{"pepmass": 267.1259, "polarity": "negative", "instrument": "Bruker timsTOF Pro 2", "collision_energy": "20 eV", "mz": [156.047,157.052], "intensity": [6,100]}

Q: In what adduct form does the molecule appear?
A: [M-H]-
Q: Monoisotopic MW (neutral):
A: 268.1324
Q: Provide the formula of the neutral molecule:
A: C15H16N4O
Q: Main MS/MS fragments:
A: 157.052 C8H5N4-
Q: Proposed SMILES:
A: c1(-c2noc(CCC3CCC3)n2)n[nH]c2ccccc12
